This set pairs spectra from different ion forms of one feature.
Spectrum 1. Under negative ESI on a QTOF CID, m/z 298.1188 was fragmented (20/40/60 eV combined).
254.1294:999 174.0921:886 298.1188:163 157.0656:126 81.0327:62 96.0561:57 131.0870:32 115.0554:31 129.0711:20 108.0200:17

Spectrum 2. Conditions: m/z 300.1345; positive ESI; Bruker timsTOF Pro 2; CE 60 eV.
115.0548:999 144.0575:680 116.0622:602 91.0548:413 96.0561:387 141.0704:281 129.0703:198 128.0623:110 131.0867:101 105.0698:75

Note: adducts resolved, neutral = 299.1261 from 298.1188 as [M-H]-; 299.1272 from 300.1345 as [M+H]+.
1. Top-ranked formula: C16H17N3O3
2. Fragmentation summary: from the [M-H]- precursor, 254.1294 C15H16N3O-, 174.0921 C11H12NO-, 157.0656 C11H9O-, 131.0870 C10H11-, 96.0561 C4H6N3-
3. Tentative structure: Cc1ccccc1C1CC1C(=O)Nc1ccn(CC(=O)O)n1
4. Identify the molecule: 2-{3-[2-(2-methylphenyl)cyclopropaneamido]-1H-pyrazol-1-yl}acetic acid
